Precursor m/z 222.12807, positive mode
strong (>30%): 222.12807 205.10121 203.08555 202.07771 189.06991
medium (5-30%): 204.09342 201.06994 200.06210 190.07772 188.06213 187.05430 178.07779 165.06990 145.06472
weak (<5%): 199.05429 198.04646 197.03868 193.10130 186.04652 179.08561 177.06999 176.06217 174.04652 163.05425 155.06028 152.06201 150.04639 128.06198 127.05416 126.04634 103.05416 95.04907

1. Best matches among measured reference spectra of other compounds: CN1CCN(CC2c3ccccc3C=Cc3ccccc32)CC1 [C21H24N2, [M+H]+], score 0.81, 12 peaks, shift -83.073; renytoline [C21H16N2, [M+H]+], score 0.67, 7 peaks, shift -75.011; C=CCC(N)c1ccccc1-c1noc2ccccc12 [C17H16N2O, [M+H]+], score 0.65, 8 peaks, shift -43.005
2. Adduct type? [M+H]+
3. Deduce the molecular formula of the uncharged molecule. C16H15N
4. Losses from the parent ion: H3N (ammonia) to 205.10121
5. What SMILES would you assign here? CC12NC(Cc3ccccc31)c1ccccc12
6. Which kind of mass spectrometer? Orbitrap ID-X, MSn scans merged into one pseudo-MS2
7. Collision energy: NCE 20/30/40/60 merged
